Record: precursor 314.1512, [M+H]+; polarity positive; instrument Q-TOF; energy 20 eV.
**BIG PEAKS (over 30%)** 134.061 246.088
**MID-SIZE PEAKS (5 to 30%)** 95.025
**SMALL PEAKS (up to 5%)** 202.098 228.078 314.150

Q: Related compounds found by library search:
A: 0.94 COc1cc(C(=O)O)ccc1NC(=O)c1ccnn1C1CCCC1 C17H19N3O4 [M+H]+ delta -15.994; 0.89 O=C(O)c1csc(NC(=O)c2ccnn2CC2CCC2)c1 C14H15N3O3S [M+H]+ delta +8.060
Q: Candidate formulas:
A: C15H24NO4P (-1.2 ppm), C17H19N3O3 (+4.1 ppm), C12H17F2N7O (-7.5 ppm), C22H19NO (-8.8 ppm), C10H16FN9O2 (+9.0 ppm); 34 CHNOPSFCl formulas within 10 ppm
Q: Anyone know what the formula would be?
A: C17H19N3O3
Q: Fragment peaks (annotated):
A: 246.088 C12H12N3O3+; 134.061 C8H8NO+; 95.025 C4H3N2O+
Q: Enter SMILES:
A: Cc1cc(NC(=O)c2ccnn2C2CCCC2)ccc1C(=O)O
Q: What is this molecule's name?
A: 4-(1-cyclopentyl-1H-pyrazole-5-amido)-2-methylbenzoic acid
